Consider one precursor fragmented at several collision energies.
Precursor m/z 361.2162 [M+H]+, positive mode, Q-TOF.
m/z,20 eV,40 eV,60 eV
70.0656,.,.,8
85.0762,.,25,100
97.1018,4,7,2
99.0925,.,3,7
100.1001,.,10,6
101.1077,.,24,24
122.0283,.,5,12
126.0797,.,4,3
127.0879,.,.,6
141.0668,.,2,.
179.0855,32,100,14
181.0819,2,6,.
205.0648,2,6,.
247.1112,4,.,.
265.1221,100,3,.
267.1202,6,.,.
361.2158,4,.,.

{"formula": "C17H32N2O4S", "smiles": "C1CCC(OC(CC)C(=O)N2CCN(S(C)(=O)=O)C(C)C2)CC1C"}
